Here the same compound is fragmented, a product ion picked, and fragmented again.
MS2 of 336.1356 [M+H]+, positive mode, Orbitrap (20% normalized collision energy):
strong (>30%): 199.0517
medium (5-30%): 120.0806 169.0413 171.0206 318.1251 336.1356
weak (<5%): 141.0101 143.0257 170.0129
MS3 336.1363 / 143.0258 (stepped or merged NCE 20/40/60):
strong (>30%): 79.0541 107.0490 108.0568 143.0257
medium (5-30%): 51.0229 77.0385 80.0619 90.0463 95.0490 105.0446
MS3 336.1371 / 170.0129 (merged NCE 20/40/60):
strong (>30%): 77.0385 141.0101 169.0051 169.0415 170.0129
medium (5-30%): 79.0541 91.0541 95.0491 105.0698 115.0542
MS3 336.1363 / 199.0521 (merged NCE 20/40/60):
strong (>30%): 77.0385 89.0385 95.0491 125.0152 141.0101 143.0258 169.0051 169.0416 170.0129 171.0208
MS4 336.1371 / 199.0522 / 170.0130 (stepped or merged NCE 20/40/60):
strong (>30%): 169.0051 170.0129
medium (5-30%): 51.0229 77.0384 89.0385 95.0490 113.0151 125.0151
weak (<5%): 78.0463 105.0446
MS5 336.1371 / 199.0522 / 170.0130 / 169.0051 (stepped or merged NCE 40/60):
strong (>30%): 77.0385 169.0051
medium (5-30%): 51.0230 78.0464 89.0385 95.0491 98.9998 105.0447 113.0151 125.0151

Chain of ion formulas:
C18H23ClNO3+, minus C11H15NO2 gives C7H8ClO+
C18H23ClNO3+, minus C10H16NO gives C8H7ClO2+
C18H23ClNO3+, minus C8H11NO gives C10H12ClO2+, minus C2H5 gives C8H7ClO2+, minus H gives C8H6ClO2+
formula: C18H22ClNO3
smiles: CCOc1c(CNCC(O)c2ccccc2)cc(Cl)cc1OC
